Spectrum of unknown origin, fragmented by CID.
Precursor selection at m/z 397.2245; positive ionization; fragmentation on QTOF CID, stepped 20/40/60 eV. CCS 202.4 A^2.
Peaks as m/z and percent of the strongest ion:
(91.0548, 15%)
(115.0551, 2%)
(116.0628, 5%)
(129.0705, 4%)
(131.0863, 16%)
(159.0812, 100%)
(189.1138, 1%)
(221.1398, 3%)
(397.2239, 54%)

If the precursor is [M+H]+, then M = 397.2245 - 1.0073 = 396.2172 Da.
Mass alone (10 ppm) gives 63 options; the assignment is C22H28N4O3, error +2.7 ppm, RDBE 11.
The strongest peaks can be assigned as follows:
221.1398 C11H17N4O+, loss of C11H12O2
159.0812 C11H11O+, loss of C11H18N4O2
131.0863 C10H11+, loss of C12H18N4O3
129.0705 C10H9+, loss of C12H20N4O3
116.0628 C9H8+, loss of C13H21N4O3
91.0548 C7H7+, loss of C15H22N4O3; benzyl/tropylium
Here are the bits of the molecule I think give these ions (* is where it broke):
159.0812 *C(=O)c1ccc2c(c1)CCCC2
131.0863 *c1ccc2c(c1)CCCC2
129.0705 *c1ccc2c(c1)CCCC2
With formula C22H28N4O3, the structure that explains the spectrum is COCC(=O)Nc1c[nH]nc1C1CCCN(C(=O)c2ccc3c(c2)CCCC3)C1.
